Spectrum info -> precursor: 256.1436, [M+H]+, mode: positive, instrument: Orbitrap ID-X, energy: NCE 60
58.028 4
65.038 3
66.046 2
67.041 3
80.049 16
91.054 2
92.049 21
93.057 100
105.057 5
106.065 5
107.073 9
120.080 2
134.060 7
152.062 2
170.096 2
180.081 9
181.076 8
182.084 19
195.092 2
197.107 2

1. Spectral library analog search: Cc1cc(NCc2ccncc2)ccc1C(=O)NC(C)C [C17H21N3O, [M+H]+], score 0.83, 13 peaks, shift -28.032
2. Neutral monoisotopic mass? 255.1372
3. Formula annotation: C15H17N3O
4. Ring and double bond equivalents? 9
5. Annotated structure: CNC(=O)c1ccc(C)c(NCc2ccncc2)c1
